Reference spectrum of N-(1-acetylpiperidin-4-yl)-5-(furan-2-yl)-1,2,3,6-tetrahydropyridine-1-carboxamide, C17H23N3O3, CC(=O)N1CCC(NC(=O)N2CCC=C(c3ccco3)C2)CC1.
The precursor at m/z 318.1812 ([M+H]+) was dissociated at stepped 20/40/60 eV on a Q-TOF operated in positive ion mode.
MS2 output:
strong (above 30% of base peak) at m/z 150.092 [C9H12NO+].
medium (5-30%) at m/z 318.181 [C17H24N3O3+]; 176.072 [C10H10NO2+]; 169.098 [C8H13N2O2+]; 148.076 [C9H10NO+]; 133.065 [C9H9O+]; 127.088 [C6H11N2O+]; 122.097 [C8H12N+]; 120.081 [C8H10N+]; 115.056 [C9H7+]; 91.055 [C7H7+]; 79.055 [C6H7+]; 77.040 [C6H5+].
weak (below 5%) at m/z 123.095; 121.065 [C8H9O+]; 105.068; 103.056 [C8H7+]; 97.076 [C5H9N2+]; 92.050 [C6H6N+]; 92.047.
CCS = 175.9
